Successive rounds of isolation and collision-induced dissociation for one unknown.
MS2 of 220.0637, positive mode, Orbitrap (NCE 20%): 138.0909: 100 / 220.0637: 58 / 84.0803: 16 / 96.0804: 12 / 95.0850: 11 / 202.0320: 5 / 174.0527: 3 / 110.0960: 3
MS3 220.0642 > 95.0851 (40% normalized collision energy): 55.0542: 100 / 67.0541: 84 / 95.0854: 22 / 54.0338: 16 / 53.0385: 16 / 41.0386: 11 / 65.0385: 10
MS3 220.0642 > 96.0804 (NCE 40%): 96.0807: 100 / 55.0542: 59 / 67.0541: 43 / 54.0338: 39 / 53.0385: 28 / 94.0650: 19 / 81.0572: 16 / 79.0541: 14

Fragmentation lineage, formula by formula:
C8H14NO4S+ -(CH3NO4S)-> C7H11+
C8H14NO4S+ -(C2H4O4S)-> C6H10N+
adduct: [M+H]+
formula: C8H13NO4S
smiles: CC12CCCN1S(=O)(=O)C(C(=O)O)C2
